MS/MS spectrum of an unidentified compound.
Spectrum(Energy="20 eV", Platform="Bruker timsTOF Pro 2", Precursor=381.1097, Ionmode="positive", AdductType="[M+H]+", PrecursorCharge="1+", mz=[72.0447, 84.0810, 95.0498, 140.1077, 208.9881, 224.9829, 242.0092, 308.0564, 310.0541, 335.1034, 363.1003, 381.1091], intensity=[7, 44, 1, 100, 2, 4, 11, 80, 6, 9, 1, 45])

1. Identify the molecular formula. C15H19F3N2O4S
2. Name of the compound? N-ethyl-1-[4-(trifluoromethoxy)benzenesulfonamido]cyclopentane-1-carboxamide
3. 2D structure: CCNC(=O)C1(NS(=O)(=O)c2ccc(OC(F)(F)F)cc2)CCCC1
